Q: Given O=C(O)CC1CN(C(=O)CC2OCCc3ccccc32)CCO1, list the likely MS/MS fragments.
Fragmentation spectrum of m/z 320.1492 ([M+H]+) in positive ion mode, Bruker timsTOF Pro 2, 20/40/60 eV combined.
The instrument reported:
m/z            INTENSITY %
103.0555       4
105.0710       17
115.0553       4
133.0660       100
146.0821       6
320.1499       25
